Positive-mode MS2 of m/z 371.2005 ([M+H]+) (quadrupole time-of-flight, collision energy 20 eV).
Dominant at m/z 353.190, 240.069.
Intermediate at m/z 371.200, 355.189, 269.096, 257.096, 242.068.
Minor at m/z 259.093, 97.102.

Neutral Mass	370.1926
Precursor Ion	C18H31N2O4S+
Fragments	353.190 C18H29N2O3S+; 269.096 C12H17N2O3S+; 257.096 C11H17N2O3S+; 240.069 C11H14NO3S+; 97.102 C7H13+
Neutral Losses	H2O (water) to 353.190
Formula	C18H30N2O4S
Rdbe	5
Groups	amide; alcohol; sulfonamide; benzene ring
Smiles	c1c(C(=O)NCC(C)(CC)C(C)O)cc(S(=O)(=O)N(C)C)c(C)c1C
